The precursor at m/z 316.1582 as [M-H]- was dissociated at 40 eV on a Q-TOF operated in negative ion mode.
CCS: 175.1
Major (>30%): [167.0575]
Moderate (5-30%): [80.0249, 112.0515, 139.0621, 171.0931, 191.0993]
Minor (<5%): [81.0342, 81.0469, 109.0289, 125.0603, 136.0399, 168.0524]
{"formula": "C13H21F2N5O2", "name": "4,4-difluoro-N-{[5-(methoxymethyl)-4H-1,2,4-triazol-3-yl]methyl}-3,5-dimethylpiperidine-1-carboxamide", "smiles": "COCc1nnc(CNC(=O)N2CC(C)C(F)(F)C(C)C2)[nH]1"}
